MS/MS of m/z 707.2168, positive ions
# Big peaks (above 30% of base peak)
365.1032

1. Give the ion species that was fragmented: [2M+Na]+
2. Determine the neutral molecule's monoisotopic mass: 342.1128
3. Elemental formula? C17H15FN4O3
4. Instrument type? Bruker timsTOF Pro 2
5. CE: 40 eV
6. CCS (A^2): 244.1
